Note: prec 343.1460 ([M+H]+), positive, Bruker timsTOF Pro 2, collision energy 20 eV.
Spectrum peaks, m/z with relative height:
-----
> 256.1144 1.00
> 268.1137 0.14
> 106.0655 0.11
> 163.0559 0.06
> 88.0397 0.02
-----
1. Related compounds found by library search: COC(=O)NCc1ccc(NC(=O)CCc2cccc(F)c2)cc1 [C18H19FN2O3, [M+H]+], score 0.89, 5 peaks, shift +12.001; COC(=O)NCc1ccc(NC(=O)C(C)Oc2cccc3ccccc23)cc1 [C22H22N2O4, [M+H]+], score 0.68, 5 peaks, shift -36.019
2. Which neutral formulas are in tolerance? C21H23ClO2 (+0.2 ppm), C19H19FN2O3 (+2.2 ppm), C9H23FN8OS2 (-9.7 ppm); 66 CHNOPSFCl formulas within 10 ppm
3. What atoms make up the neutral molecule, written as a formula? C19H19FN2O3
4. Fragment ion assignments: 268.1137 C17H15FNO+, 256.1144 C16H15FNO+, 163.0559 C10H8FO+, 106.0655 C7H8N+
5. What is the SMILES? O(C)C(=O)NCc1ccc(NC(=O)C2CC2c2cccc(F)c2)cc1
